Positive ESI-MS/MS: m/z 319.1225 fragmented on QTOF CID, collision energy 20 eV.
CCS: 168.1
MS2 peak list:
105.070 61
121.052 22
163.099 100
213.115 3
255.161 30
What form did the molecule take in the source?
[M+H]+
Can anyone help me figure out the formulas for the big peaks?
105.070 C8H9+
What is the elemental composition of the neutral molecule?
C15H18N4O2S
RDBE:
9
Predicted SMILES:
Cc1ccccc1CS(=O)(=O)Nc1nn(C(C)C)cc1C#N
